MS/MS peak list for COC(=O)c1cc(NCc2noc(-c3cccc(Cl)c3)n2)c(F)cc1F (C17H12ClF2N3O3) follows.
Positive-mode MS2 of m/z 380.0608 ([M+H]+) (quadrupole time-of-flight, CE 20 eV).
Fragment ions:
111.0000 (27), 138.9948 (251), 181.0596 (22), 193.0209 (40), 200.0521 (999), 320.0403 (72), 321.0250 (23), 321.0490 (76), 328.0280 (46), 348.0353 (359), 360.0559 (106)
